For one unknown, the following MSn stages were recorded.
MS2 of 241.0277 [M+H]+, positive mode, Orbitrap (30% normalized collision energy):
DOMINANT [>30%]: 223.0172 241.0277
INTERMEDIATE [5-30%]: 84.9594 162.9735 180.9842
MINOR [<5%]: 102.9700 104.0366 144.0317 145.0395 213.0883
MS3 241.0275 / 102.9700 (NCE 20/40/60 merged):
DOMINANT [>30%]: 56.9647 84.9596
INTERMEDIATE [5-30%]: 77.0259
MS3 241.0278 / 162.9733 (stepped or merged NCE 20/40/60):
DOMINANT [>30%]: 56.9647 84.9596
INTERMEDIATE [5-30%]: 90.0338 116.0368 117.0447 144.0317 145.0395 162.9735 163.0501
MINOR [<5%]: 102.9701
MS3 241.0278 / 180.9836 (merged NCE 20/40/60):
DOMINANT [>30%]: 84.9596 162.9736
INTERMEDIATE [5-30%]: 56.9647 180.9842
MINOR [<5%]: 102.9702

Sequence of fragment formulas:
C9H9N2O4S+, minus C2H8NO2 gives C7HNO2S+
Formula: C9H8N2O4S
Name: 3-methanesulfonylimidazo[1,5-a]pyridine-1-carboxylic acid
Smiles: CS(=O)(=O)c1nc(C(=O)O)c2ccccn12
